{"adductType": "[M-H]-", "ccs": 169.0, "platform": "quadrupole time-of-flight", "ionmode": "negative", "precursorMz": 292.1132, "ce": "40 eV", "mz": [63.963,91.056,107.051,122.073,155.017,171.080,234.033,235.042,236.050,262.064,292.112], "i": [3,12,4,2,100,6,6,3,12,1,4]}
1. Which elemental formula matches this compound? C14H19N3O2S
2. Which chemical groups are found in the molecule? aniline nitrogen, sulfonamide, benzene ring, pyrazole
3. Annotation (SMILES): Cc1ccc(S(=O)(=O)Nc2ccnn2C(C)(C)C)cc1
4. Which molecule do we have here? N-(1-tert-butyl-1H-pyrazol-5-yl)-4-methylbenzene-1-sulfonamide
